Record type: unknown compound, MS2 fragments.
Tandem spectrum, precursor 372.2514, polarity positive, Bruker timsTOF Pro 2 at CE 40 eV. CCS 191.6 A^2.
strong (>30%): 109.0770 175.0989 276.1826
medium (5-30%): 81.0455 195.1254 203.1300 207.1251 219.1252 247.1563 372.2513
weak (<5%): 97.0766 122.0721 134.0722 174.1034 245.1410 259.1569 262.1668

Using [M+H]+, the arithmetic 372.2514 - 1.0073 gives 371.2441 Da for M.
26 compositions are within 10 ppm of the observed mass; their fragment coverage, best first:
C19H29N7O +2.1 ppm, 100%
C19H34FN3OS +9.3 ppm, 88%
C18H33N3O5 +5.7 ppm, 87%
Note: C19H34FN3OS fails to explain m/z 247.1563, but C19H29N7O accounts for it as C13H19N4O+.
Fragment-based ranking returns C19H29N7O; error = +2.1 ppm, RDBE = 9.
Key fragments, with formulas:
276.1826 C14H22N5O+, loss of C5H8N2
247.1563 C13H19N4O+, loss of C6H11N3
175.0989 C9H11N4+, loss of C10H19N3O
109.0770 C6H9N2+, loss of C13H21N5O
81.0455 C4H5N2+, loss of C15H25N5O
Bond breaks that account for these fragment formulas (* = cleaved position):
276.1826 *CNC1CCN(c2nc(C(=O)N(C)C)nc(C)c2C)C1
247.1563 *C1CCN(c2nc(C(=O)N(C)C)nc(C)c2C)C1
175.0989 *Cn1ccnc1CNC1CCN(*)C1
109.0770 *Cc1nccn1CC
This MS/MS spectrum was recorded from CCn1ccnc1CNC1CCN(c2nc(C(=O)N(C)C)nc(C)c2C)C1, which has the formula C19H29N7O.
